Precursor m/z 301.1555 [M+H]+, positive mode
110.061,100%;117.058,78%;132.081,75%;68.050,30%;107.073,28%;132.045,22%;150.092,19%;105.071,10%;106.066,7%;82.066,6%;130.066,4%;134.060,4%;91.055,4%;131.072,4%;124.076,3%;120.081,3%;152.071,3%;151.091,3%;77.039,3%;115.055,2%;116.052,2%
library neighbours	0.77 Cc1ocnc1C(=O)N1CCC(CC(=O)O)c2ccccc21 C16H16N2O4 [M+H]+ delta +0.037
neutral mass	300.1474
candidate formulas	C12H23F3N2OS (-0.3 ppm), C8H22FN6O3P (+2.4 ppm), C17H20N2O3 (+2.8 ppm), C15H17FN6 (-5.5 ppm); 31 CHNOPSFCl formulas within 10 ppm
formula	C17H20N2O3
smiles	Cc1noc(C)c1CCC(=O)N1CCOCc2ccccc21
instrument	Bruker timsTOF Pro 2
collision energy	40 eV
ccs	166.7
